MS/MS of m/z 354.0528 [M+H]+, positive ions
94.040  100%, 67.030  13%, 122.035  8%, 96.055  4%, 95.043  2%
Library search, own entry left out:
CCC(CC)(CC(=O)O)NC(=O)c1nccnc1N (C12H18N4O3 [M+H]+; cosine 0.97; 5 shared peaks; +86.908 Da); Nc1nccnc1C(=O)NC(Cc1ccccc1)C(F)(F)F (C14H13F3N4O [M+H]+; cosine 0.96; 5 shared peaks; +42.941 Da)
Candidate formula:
C14H13Cl2N5O2
For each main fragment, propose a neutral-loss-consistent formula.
122.035 C5H4N3O+; 96.055 C4H6N3+; 94.040 C4H4N3+; 67.030 C3H3N2+
Annotation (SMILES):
O=C(c1nccnc1N)N(C)CC(=O)Nc1ccc(Cl)c(Cl)c1
Instrument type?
Bruker timsTOF Pro 2
Energy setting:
60 eV
CCS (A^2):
183.8
